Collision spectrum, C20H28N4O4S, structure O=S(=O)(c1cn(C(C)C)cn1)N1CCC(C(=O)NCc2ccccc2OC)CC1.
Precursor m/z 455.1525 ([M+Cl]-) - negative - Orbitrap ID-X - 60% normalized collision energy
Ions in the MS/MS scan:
[
1) (64.9701 100)
2) (171.0693 35)
3) (172.0768 56)
4) (186.0798 50)
5) (314.0500 71)
6) (355.0760 44)
]
